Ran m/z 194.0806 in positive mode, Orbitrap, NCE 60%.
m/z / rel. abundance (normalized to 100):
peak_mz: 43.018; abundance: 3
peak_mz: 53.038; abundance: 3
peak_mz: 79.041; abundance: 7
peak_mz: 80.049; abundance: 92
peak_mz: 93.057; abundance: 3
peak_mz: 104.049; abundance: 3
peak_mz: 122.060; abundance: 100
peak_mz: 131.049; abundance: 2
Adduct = [M+H]+
Formula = C10H11NO3
Rdbe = 6
Groups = carboxylic acid; alcohol; pyridine
Smiles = O=C(O)C1CC(O)(c2cccnc2)C1
